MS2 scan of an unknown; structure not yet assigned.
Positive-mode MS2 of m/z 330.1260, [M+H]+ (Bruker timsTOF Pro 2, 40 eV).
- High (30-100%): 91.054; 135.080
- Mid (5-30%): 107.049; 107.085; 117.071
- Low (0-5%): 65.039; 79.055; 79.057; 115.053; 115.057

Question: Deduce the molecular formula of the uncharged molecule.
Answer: C17H19N3O2S
Question: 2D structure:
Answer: CCOc1ccccc1CSCCn1nc2ccccn2c1=O
